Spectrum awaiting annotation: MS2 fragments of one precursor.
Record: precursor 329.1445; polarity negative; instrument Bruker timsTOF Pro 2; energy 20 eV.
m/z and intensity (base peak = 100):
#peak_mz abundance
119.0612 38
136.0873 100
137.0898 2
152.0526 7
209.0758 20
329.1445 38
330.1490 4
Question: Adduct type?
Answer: [M-H]-
Question: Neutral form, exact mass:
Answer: 330.1514
Question: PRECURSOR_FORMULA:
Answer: C17H21N4OS-
Question: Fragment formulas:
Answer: 209.0758 C10H13N2OS-, 152.0526 C8H10NS-, 136.0873 C7H10N3-, 119.0612 C7H7N2-
Question: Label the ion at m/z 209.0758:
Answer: C10H13N2OS-
Question: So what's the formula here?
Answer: C17H22N4OS
Question: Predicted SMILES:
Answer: CSc1ccccc1C(C)NC(=O)NC1CCCc2cn[nH]c21
Question: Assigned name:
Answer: 1-[(1S)-1-[2-(methylsulfanyl)phenyl]ethyl]-3-(4,5,6,7-tetrahydro-1H-indazol-7-yl)urea
